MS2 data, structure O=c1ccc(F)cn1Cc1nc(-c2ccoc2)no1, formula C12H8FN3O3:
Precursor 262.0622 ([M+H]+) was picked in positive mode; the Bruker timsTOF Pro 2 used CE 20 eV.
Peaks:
154.0310|1.00,
126.0357|0.92,
98.0408|0.19
Ion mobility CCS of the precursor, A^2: 153.6
